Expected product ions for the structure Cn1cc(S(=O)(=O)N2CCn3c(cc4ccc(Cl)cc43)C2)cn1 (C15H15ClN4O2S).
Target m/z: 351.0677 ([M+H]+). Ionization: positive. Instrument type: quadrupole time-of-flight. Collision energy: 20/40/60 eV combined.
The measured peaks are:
+++, > 30 % | 143.0738 [C10H9N+]	178.0423 [C10H9ClN+]	205.0535
++, 5–30 % | 115.0546	142.0657 [C10H8N+]	164.0273 [C7H6N3S+]	351.0686 [C15H16ClN4O2S+]
+, ≤ 5 % | 116.0621	171.0923 [C11H11N2+]
